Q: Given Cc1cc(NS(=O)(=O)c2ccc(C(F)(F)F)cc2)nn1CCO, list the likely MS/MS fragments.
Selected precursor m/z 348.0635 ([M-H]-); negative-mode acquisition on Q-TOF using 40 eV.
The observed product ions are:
81.045 31 C4H5N2-
140.032 48
145.027 512 C7H4F3-
160.038 999
161.022 301
185.033 29
208.989 756 C7H4F3O2S-
220.070 37
224.000 816 C7H5F3NO2S-
238.060 165
239.067 626
252.075 74
302.022 61 C11H7F3N3O2S-
303.029 33
304.036 418 C11H9F3N3O2S-
348.063 121 C13H13F3N3O3S-
CCS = 175.2
